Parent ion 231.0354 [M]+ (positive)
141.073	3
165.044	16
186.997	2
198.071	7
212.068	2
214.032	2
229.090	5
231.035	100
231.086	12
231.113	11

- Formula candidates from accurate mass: C7H12F3NS2 (-1.6 ppm), C6H8F3NO5 (+2.1 ppm), C12H9NO2S (+2.4 ppm); 7 CHNOPSFCl formulas within 5 ppm
- Formula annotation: C12H9NO2S
- Connectivity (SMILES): Cn1c2ccccc2c2cc(C(=O)O)sc21
- Instrument: Orbitrap ID-X
- CE: NCE 20
